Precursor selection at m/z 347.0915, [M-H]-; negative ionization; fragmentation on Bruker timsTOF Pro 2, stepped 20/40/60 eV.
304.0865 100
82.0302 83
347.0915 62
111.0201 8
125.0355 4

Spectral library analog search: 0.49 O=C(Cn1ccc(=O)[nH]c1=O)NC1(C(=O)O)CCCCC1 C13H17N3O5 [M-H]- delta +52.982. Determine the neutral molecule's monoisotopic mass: 348.0989. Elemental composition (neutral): C16H17ClN4O3. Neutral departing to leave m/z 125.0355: C11H11ClN2O. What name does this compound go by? N-[1-(3-chlorophenyl)pyrrolidin-3-yl]-2-(2,4-dioxo-1,2,3,4-tetrahydropyrimidin-1-yl)acetamide. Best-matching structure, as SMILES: O=C(Cn1ccc(=O)[nH]c1=O)NC1CCN(c2cccc(Cl)c2)C1.
